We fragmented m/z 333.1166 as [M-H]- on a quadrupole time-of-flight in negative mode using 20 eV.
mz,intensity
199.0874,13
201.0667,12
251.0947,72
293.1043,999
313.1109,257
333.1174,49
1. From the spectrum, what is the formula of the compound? C16H16F2N4O2
2. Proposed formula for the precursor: C16H15F2N4O2-
3. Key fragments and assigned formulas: 313.1109 C16H14FN4O2-, 293.1043 C16H13N4O2-
4. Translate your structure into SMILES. C1CC(=O)Nc2ccc(NC(=O)c3ccnn3CC(F)F)cc2C1
5. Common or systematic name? 1-(2,2-difluoroethyl)-N-(2-oxo-2,3,4,5-tetrahydro-1H-1-benzazepin-7-yl)-1H-pyrazole-5-carboxamide
